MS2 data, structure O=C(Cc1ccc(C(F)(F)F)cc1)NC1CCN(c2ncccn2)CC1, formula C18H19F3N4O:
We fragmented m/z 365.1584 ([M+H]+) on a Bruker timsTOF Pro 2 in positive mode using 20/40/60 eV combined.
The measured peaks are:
-----
79.030  7
81.045  3
96.056  2
106.040  2
108.056  63
109.052  5
134.072  39
159.042  13
160.087  2
162.103  62
365.159  100
-----
CCS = 178.9
